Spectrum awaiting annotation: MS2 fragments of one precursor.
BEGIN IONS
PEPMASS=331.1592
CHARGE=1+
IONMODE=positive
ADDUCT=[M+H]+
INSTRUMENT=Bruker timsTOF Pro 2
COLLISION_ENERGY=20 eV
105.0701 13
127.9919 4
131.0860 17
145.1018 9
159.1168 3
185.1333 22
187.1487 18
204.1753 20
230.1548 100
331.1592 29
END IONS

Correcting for [M+H]+, the parent compound comes out at 331.1592 - 1.0073 = 330.1519 Da.
Taking C17H22N4OS from the 45 candidates at 10 ppm (+1.5 ppm error, RDBE 9).
The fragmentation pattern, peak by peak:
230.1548 C15H20NO+, loss of C2H3N3S
204.1753 C14H22N+, loss of C3HN3OS
187.1487 C14H19+, loss of C3H4N4OS
185.1333 C14H17+, loss of C3H6N4OS
131.0860 C10H11+, loss of C7H12N4OS
Assigned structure Cc1ccc(CCC2CCN(C(=O)Nc3nncs3)CC2)cc1; molecular formula C17H22N4OS.
